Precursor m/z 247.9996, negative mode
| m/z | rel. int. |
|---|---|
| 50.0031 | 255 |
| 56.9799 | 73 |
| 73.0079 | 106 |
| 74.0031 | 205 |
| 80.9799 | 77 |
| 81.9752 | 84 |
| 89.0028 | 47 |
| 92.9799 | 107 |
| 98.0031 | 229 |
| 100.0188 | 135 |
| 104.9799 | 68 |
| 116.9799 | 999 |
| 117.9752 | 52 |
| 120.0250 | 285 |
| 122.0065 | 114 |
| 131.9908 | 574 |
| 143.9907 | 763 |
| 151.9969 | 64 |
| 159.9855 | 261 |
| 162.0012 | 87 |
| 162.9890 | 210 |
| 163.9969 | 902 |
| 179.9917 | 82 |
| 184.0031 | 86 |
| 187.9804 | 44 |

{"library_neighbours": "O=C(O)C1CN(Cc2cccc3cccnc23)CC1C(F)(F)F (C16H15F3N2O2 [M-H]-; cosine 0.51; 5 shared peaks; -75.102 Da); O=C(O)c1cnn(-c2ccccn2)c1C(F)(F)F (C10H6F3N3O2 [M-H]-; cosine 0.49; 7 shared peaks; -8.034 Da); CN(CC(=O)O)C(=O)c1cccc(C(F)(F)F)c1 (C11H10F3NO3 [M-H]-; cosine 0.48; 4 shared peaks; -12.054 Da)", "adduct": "[M-H]-", "candidate_formulas": "C7H9ClN3O3P (-0.5 ppm), C9H6F3NO2S (-1.0 ppm), C11H4FNO5 (-1.9 ppm), C5H12ClNO6S (-2.0 ppm); 10 CHNOPSFCl formulas within 5 ppm", "formula": "C9H6F3NO2S", "fragments": "184.0031 C8H4F2NS-, 162.0012 C8H4NOS-, 159.9855 C8H2NOS-, 122.0065 C6H4NS-, 116.9799 C7HS-", "smiles": "O=C(O)c1cc2sccc2n1CC(F)(F)F", "instrument": "Orbitrap ID-X", "collision_energy": "NCE 60%"}
